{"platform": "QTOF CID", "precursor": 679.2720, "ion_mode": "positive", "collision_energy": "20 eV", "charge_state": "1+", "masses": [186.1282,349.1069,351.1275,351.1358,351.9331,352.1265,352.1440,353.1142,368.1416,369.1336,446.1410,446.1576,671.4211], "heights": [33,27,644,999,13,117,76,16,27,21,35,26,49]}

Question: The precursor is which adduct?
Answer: [2M+Na]+
Question: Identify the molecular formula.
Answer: C18H20N2O4
Question: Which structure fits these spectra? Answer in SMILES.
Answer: [nH]1cc(C(=O)NC2CC2c2ccc(OCC)cc2)c(OC)cc1=O
